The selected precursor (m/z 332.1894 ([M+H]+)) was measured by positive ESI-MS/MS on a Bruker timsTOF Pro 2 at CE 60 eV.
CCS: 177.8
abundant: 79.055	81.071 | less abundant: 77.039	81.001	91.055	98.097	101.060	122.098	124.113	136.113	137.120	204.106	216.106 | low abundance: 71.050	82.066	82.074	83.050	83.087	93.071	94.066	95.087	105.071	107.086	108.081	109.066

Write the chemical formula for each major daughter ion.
204.106 C9H18NO2S+; 136.113 C9H14N+; 124.113 C8H14N+; 81.071 C6H9+; 79.055 C6H7+
Which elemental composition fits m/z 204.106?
C9H18NO2S+
Neutral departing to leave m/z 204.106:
C7H12O2
Formula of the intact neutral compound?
C16H29NO4S
Unsaturation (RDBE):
3
What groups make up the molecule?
sulfone, secondary amine
Canonical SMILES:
C1CC2(CCO1)CC(NC1CCCCC1S(C)(=O)=O)CCO2
